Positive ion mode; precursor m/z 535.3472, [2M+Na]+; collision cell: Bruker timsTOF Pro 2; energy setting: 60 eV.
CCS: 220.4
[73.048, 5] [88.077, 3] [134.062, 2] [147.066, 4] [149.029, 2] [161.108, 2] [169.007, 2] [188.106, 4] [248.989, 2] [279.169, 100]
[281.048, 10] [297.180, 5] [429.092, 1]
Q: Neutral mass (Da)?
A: 256.1787
Q: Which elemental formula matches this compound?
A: C13H24N2O3
Q: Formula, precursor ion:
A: C26H48N4NaO6+
Q: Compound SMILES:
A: COCCN1CCC(=O)NC(CC(C)(C)C)C1=O
